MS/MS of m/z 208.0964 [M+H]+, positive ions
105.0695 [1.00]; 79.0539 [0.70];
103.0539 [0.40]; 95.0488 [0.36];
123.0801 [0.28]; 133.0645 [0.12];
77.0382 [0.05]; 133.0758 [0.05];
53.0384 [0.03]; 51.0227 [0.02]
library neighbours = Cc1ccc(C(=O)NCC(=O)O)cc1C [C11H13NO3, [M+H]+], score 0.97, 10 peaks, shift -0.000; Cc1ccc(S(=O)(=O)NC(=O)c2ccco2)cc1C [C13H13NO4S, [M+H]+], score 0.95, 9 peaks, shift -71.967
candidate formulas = C9H15F2NS (-1.0 ppm), C11H13NO3 (-2.0 ppm), C6H14ClN5O (+2.1 ppm), C5H14N5O2P (+3.0 ppm)
formula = C11H13NO3
fragments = 133.0645 C9H9O+; 105.0695 C8H9+; 103.0539 C8H7+; 77.0382 C6H5+
diagnostic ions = 77.0382 = phenyl
groups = carboxylic acid; amide; benzene ring
name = 3,5-dimethylbenzoic acid glycine
smiles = Cc1cc(C)cc(C(=O)NCC(=O)O)c1
instrument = Orbitrap ID-X
collision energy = 60% (normalized)
